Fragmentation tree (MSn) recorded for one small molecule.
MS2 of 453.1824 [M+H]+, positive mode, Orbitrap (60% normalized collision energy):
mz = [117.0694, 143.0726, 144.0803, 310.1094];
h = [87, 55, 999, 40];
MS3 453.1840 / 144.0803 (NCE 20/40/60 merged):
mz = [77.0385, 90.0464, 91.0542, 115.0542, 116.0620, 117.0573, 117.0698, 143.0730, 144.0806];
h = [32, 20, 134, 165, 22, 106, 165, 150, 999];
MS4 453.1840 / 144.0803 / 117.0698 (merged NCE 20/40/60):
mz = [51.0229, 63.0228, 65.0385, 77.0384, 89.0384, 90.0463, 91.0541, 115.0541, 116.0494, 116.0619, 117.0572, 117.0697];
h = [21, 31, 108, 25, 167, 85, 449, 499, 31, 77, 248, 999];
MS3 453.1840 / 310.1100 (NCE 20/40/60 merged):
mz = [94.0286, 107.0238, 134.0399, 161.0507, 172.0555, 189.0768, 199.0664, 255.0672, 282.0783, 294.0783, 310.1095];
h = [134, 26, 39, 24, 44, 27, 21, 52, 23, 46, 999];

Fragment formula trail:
C26H22FN6O+, minus C16H12FN5O gives C10H10N+, minus CHN gives C9H9+
C26H22FN6O+, minus C10H9N gives C16H13FN5O+
1. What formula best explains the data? C26H21FN6O
2. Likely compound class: Azoles / Pyrazoles
3. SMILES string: c1cc(-c2c(CC)nn3c2nnc2c(=O)n(CCc4c[nH]c5ccccc45)ccc23)ccc1F
